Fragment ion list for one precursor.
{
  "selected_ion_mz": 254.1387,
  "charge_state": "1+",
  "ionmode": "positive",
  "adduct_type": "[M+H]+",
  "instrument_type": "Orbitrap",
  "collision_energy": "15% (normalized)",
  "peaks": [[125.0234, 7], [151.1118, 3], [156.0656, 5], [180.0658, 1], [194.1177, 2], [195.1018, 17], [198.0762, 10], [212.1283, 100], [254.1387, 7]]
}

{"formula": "C13H19NO4", "class": "Organoheterocyclic compounds > Pyrans > Pyranones and derivatives", "smiles": "c1(=O)cc(OC)cc(C(NC(C)=O)C(C)CC)o1", "name": "Campyrone A", "reported_from": "Aspergillus niger"}
